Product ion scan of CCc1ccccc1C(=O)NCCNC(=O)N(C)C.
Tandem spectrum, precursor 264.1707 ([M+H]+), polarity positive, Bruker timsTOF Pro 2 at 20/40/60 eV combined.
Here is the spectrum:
m/z,интенсивность
77.039,0.11
79.055,0.11
91.055,0.04
103.055,0.12
105.071,0.31
115.055,0.07
115.087,0.02
133.066,1.00
176.107,0.02
219.114,0.14
